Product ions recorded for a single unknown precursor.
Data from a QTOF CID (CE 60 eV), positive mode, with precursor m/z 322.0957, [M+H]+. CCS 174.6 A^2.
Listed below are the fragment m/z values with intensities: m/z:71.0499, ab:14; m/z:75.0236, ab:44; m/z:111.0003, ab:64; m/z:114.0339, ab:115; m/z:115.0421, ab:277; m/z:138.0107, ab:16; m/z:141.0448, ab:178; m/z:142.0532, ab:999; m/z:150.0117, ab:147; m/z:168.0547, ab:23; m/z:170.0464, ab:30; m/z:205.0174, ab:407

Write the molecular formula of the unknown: C15H16ClN3O3. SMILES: O=C(NC1(CO)CCOC1)c1ccn(-c2ccc(Cl)cc2)n1. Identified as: 1-(4-chlorophenyl)-N-[3-(hydroxymethyl)oxolan-3-yl]-1H-pyrazole-3-carboxamide.
